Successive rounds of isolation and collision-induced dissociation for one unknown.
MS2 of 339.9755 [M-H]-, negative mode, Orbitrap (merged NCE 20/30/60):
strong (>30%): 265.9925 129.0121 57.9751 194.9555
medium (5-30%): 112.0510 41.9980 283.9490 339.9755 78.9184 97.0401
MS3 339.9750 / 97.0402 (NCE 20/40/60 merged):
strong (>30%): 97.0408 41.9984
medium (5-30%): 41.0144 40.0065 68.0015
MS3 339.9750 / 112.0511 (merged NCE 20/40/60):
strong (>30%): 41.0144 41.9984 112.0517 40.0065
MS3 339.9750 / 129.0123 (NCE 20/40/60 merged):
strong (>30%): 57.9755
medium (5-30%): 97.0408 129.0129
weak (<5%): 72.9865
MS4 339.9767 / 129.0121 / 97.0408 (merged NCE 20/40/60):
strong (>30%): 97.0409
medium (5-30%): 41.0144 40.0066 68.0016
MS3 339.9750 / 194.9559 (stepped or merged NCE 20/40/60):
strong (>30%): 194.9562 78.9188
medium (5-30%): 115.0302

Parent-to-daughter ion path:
C12H11BrN3O2S-, minus C8H6BrNOS gives C4H5N2O-
C12H11BrN3O2S-, minus C8H6BrNO gives C4H5N2OS-, minus S gives C4H5N2O-
formula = C12H12BrN3O2S
smiles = CCc1nnc(SCC(=O)Nc2cccc(Br)c2)o1
